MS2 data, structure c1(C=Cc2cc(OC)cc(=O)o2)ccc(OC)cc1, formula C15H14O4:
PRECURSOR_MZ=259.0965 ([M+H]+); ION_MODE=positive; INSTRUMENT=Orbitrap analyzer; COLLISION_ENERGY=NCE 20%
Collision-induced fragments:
**tall** 161.060, 231.102, 259.097
**medium** 171.081, 199.076, 209.060, 216.079
**short** 123.044, 135.044, 185.060, 203.107, 213.092, 227.071
